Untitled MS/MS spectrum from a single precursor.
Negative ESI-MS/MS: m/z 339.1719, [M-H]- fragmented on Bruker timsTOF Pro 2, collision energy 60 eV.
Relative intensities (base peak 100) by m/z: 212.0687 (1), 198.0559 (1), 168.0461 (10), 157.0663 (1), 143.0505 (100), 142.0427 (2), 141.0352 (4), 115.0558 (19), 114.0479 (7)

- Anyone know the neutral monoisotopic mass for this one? 340.1787
- Precursor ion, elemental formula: C20H23N2O3-
- Interpreted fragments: 168.0461 C11H6NO-; 143.0505 C10H7O-; 115.0558 C9H7-
- m/z 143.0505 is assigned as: C10H7O-
- The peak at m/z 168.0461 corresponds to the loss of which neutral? C9H17NO2
- Neutral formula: C20H24N2O3
- How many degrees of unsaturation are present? 10
- Anyone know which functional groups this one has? amide; phenol; benzene ring; piperidine
- What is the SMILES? Oc1cc2ccccc2cc1C(=O)N1CCC(C(=O)NC(C)C)CC1
- Can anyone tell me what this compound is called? 1-(3-hydroxynaphthalene-2-carbonyl)-N-(propan-2-yl)piperidine-4-carboxamide
